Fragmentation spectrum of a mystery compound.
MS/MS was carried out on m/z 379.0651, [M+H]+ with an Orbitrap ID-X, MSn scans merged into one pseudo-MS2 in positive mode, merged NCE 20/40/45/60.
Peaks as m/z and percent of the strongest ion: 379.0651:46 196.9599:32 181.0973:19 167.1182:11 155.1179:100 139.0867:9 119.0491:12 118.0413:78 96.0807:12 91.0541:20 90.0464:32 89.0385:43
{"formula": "C17H19BrN2O3", "smiles": "O=C1CC2(CCN(C(=O)C3COc4ccc(Br)cc43)CC2)CN1"}
